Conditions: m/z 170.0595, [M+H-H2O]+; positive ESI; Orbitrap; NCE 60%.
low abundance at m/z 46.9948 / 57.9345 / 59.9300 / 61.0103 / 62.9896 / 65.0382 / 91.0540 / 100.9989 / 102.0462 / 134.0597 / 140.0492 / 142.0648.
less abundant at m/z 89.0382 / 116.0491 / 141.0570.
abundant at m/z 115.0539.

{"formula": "C11H9NO2", "smiles": "n1c(C)ccc2cccc(C(=O)O)c12"}
